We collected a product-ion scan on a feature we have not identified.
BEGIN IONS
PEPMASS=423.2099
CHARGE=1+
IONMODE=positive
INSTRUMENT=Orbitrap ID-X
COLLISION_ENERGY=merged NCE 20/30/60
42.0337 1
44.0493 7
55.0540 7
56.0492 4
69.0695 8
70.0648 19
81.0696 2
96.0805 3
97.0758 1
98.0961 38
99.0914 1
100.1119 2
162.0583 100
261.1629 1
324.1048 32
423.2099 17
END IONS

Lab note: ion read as [M+H]+, so M = 423.2099 - 1.0073 = 422.2026 Da.
61 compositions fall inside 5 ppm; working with C17H34N4O4S2 (+1.1 ppm; RDBE 3).
Top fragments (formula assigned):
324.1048 C11H22N3O4S2+, loss of C6H13N
162.0583 C6H12NO2S+, loss of C11H23N3O2S
98.0961 C6H12N+, loss of C11H23N3O4S2
96.0805 C6H10N+, loss of C11H25N3O4S2
70.0648 C4H8N+, loss of C13H27N3O4S2
69.0695 C5H9+, loss of C12H26N4O4S2
56.0492 C3H6N+, loss of C14H29N3O4S2
55.0540 C4H7+, loss of C13H28N4O4S2
44.0493 C2H6N+, loss of C15H29N3O4S2
Answer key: 1,4-bis(1-azepanylsulfonyl)-1,4-diazepane (C17H34N4O4S2); SMILES C1CCCCCN1S(=O)(=O)N1CCCN(S(=O)(=O)N2CCCCCC2)CC1
